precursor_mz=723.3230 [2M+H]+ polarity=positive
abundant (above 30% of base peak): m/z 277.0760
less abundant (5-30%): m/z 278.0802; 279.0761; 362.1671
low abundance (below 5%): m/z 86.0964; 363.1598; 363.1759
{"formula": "C17H23N5O2S", "name": "N-{3-phenyl-5H,6H,7H,8H-[1,2,4]triazolo[4,3-a]pyridin-6-yl}piperidine-1-sulfonamide", "smiles": "O=S(=O)(NC1CCc2nnc(-c3ccccc3)n2C1)N1CCCCC1", "instrument": "Bruker timsTOF Pro 2", "collision_energy": "60 eV", "ccs": "257.8"}
